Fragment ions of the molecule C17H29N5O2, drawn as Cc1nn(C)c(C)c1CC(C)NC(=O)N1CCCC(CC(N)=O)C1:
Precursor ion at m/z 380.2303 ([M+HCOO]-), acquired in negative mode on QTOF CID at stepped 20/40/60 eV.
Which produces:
141.1036   100 (C7H13N2O-); 179.0866   9; 307.1370   3; 334.2264   95 (C17H28N5O2-); 335.2210   4; 347.0800   5
